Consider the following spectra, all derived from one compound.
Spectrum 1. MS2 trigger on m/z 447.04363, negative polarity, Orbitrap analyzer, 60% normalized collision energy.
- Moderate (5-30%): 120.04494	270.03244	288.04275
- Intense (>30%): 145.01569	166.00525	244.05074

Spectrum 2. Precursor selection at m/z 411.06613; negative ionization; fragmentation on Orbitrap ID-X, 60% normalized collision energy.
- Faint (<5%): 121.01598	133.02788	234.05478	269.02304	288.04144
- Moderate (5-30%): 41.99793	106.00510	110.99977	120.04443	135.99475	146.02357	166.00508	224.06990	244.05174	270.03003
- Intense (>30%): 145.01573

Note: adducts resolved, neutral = 412.0742 from 447.04363 as [M+Cl]-; 412.0734 from 411.06613 as [M-H]-.
Q: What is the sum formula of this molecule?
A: C22H18Cl2N2O2
Q: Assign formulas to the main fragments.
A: from the [M+Cl]- precursor, 270.03244 C15H9ClNO2-, 120.04494 C7H6NO-
Q: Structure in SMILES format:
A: O=C(NCc1ccc(Cl)cc1)c1ccccc1C(=O)NCc1ccc(Cl)cc1
Q: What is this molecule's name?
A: N~1~,N~2~-bis(4-chlorobenzyl)phthalamide
